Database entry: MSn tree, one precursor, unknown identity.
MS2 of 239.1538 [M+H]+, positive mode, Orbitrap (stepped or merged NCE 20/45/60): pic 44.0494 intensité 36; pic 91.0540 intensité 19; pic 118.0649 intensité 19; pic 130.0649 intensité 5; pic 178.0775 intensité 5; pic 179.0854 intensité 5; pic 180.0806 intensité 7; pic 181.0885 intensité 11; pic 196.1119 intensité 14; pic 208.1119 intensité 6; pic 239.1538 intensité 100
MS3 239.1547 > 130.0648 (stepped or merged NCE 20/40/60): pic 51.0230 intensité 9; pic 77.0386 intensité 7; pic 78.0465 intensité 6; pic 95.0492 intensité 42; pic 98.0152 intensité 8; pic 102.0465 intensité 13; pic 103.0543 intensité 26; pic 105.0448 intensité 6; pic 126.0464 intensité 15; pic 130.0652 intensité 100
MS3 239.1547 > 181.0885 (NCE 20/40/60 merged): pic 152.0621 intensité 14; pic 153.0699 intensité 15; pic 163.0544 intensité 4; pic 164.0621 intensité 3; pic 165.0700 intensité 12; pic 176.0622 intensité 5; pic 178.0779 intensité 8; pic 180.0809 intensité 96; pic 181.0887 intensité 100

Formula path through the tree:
C16H19N2+ -(C7H11N)-> C9H8N+
C16H19N2+ -(C3H8N)-> C13H11N+
Question: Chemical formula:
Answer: C16H18N2
Question: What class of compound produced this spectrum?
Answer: Tetrahydroisoquinolines / 4-phenyltetrahydroisoquinolines
Question: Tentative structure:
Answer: CN1Cc2c(N)cccc2C(c2ccccc2)C1
Question: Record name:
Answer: Nomifensine
